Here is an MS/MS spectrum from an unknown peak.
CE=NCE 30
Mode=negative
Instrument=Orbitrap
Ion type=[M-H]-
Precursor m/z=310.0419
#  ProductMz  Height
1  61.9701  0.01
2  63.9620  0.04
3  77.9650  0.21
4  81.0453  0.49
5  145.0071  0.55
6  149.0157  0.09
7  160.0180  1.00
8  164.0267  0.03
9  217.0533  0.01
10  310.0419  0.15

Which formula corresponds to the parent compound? C13H14ClN3O2S. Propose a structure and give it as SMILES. Cn1cc(S(=O)(=O)NC2CCc3c(Cl)cccc32)cn1.
